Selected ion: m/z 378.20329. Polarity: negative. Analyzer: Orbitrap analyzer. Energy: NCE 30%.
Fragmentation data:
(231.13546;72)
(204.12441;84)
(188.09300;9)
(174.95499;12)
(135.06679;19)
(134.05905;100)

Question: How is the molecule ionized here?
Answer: [M-H]-
Question: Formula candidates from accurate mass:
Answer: C18H35FNO2PS (-1.2 ppm), C14H30ClN7O3 (+1.8 ppm), C20H25N7O (-3.9 ppm); 22 CHNOPSFCl formulas within 5 ppm
Question: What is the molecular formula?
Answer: C20H25N7O
Question: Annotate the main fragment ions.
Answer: 231.13546 C11H15N6-; 204.12441 C10H14N5-; 134.05905 C6H6N4-
Question: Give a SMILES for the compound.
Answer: CCc1ccc(NC(=O)N2CCN(c3cnn4c(CC)nnc4c3)CC2)cc1
Question: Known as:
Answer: 4-{3-ETHYL-[1,2,4]TRIAZOLO[4,3-B]PYRIDAZIN-7-YL}-N-(4-ETHYLPHENYL)PIPERAZINE-1-CARBOXAMIDE
